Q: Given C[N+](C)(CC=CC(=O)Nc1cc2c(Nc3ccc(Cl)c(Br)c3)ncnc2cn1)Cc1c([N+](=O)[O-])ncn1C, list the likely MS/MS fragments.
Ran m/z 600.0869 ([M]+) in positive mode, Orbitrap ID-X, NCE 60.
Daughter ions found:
dominant [>30%]: 55.042 [C3H5N+] / 58.029 / 81.045 [C4H5N2+] / 82.065 [C5H8N+] / 109.039 [C5H5N2O+] / 112.076 [C6H10NO+] / 138.103 [C7H12N3+] / 140.045 [C5H6N3O2+] / 171.067 [C9H7N4+] / 183.067 [C10H7N4+] / 198.078 [C10H8N5+] / 211.062 [C11H7N4O+]
